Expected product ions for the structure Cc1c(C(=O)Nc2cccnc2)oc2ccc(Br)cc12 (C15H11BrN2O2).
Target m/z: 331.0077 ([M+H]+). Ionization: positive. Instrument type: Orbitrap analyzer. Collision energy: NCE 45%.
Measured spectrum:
331.007:43 236.954:22 121.039:100 96.044:57 95.060:4
